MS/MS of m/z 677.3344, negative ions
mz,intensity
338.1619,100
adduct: [2M-H]-
formula: C18H21N5O2
fragments: 338.1619 C18H20N5O2-
instrument: Bruker timsTOF Pro 2
collision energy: 40 eV
ccs: 244.8
